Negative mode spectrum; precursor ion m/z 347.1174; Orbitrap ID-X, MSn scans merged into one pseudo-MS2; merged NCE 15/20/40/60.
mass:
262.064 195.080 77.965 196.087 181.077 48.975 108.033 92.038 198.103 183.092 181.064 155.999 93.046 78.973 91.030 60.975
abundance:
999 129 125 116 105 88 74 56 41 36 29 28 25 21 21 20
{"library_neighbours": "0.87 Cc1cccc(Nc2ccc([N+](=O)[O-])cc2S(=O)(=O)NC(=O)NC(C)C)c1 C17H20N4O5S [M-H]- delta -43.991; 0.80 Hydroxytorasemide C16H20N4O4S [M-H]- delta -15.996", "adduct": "[M-H]-", "formula": "C16H20N4O3S", "class": "Organoheterocyclic compounds > Pyridines and derivatives > Pyridinesulfonamides", "name": "Torasemide", "smiles": "Cc1cccc(Nc2ccncc2S(=O)(=O)NC(=O)NC(C)C)c1"}
